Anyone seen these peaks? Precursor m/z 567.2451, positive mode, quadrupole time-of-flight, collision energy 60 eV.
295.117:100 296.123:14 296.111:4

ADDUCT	[2M+Na]+
FORMULA	C14H16N4O2
FRAGMENTS	295.117 C14H16N4NaO2+
